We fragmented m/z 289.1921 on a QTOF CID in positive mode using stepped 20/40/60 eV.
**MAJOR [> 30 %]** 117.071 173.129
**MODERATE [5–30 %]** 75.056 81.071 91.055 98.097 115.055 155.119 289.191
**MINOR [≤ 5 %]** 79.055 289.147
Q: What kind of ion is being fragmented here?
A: [M+H]+
Q: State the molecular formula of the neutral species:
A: C17H24N2O2
Q: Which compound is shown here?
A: 3-(2,3-dihydro-1H-inden-1-yl)-3-methyl-1-[(1r,4r)-4-hydroxycyclohexyl]urea
Q: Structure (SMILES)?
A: C(=O)(NC1CCC(O)CC1)N(C)C1CCc2ccccc21
